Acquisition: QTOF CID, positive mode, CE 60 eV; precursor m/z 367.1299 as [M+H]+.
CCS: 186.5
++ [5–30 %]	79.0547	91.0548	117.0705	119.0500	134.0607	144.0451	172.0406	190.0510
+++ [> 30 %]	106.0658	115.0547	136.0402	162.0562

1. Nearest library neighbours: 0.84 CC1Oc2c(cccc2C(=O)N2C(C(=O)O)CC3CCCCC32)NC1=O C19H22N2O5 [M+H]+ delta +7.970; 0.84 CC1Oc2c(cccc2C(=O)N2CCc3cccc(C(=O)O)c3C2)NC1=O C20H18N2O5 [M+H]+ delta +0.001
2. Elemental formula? C20H18N2O5
3. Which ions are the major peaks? 162.0562 C9H8NO2+; 136.0402 C7H6NO2+; 115.0547 C9H7+
4. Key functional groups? carboxylic acid, amide, lactam, benzene ring
5. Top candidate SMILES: CC1Oc2c(cccc2C(=O)N2CCc3c(cccc3C(=O)O)C2)NC1=O
6. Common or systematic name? 2-(2-methyl-3-oxo-3,4-dihydro-2H-1,4-benzoxazine-8-carbonyl)-1,2,3,4-tetrahydroisoquinoline-5-carboxylic acid
